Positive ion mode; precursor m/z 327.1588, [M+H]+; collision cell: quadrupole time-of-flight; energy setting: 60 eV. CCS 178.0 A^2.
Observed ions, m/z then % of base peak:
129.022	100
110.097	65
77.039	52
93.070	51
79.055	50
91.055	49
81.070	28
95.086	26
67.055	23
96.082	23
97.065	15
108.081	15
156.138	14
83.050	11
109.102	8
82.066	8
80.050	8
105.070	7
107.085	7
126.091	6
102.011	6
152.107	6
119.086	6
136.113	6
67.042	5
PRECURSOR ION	C15H24ClN4O2+
FRAGMENTS	129.022 C5H6ClN2+; 110.097 C7H12N+; 93.070 C7H9+; 79.055 C6H7+; 77.039 C6H5+
FORMULA	C15H23ClN4O2
GROUPS	urea; piperidine; pyrazole; aryl chloride
SMILES	Cn1cc(Cl)c(CNC(=O)N2CCCC3(CCOCC3)C2)n1
